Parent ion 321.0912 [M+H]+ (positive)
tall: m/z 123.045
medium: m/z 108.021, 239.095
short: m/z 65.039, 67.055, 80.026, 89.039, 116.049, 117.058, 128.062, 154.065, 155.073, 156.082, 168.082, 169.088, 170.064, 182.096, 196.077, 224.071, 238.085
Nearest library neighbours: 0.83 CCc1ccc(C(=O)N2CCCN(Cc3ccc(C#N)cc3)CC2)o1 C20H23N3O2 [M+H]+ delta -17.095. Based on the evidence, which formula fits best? C15H16N2O4S. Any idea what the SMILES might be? CCc1ccc(C(=O)N2CCc3ccc(S(N)(=O)=O)cc32)o1. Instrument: Bruker timsTOF Pro 2. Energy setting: 60 eV. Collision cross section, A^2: 176.8.
